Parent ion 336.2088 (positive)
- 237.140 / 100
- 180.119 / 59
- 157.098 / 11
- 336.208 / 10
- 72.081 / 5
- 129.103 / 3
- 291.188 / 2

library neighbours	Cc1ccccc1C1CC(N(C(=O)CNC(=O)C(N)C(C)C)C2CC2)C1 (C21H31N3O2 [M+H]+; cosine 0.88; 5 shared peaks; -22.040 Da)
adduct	[M+H]+
neutral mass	335.2009
candidate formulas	C18H26FN3O2 (+1.8 ppm), C13H26F5N3O (+5.7 ppm), C13H29N5O3S (+7.2 ppm); 21 CHNOPSFCl formulas within 10 ppm
formula	C18H26FN3O2
precursor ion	C18H27FN3O2+
fragments	237.140 C13H18FN2O+; 180.119 C11H15FN+; 157.098 C7H13N2O2+; 129.103 C6H13N2O+; 72.081 C4H10N+
diagnostic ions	72.081 = valine immonium
groups	amide, primary amine, benzene ring, aryl fluoride
smiles	CC(C)C(N)C(=O)NCC(=O)N(CCc1cccc(F)c1)C1CC1
instrument	Bruker timsTOF Pro 2
collision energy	20 eV
ccs	173.4
